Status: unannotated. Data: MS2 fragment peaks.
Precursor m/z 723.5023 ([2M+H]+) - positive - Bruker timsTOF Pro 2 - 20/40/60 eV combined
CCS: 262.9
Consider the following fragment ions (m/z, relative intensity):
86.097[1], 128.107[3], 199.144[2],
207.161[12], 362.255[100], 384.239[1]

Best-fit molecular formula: C19H31N5O2. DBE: 7. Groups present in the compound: amide. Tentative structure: CCC(C)C(NC(C)=O)C(=O)N1CCn2c(C3CCCC3)nnc2C1C.
